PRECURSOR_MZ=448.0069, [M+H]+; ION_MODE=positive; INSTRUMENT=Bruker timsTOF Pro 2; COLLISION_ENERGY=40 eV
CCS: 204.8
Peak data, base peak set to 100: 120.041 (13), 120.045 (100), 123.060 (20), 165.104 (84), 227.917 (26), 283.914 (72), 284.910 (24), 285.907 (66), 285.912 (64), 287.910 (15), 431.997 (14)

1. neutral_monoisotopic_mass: 446.9985
2. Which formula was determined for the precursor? C19H16BrClN3O3+
3. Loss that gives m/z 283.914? C9H12N2O
4. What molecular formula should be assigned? C19H15BrClN3O3
5. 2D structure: CCNC(=O)c1ccc(NC(=O)c2c[nH]c3c(Cl)cc(Br)cc3c2=O)cc1
